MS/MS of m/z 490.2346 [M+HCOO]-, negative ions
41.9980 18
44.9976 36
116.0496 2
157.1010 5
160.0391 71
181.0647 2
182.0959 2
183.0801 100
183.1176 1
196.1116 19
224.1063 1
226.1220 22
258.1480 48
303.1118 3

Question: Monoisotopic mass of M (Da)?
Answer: 445.2365
Question: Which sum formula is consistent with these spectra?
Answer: C27H31N3O3
Question: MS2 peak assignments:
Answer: 41.9980 CNO-
Question: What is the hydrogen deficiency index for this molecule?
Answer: 14
Question: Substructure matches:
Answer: amide, lactam, methoxy, benzene ring, indole
Question: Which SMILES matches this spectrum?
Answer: COCCN1C(=O)c2ccccc2C(C(=O)NCCc2c[nH]c3ccccc23)C12CCCC2
Question: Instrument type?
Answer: Orbitrap ID-X
Question: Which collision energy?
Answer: 60% (normalized)
